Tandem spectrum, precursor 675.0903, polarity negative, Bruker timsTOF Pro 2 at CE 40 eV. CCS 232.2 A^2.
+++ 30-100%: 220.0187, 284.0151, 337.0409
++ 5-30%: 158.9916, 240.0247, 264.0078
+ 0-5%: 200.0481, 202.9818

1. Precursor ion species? [2M-H]-
2. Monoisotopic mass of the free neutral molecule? 338.0485
3. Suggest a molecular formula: C13H11FN4O4S
4. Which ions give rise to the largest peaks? 240.0247 C9H7FN3O2S-; 220.0187 C9H6N3O2S-; 158.9916 C6H4FO2S-
5. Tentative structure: C(=O)(O)c1ccc(S(=O)(=O)Nc2ccn(CCC#N)n2)c(F)c1
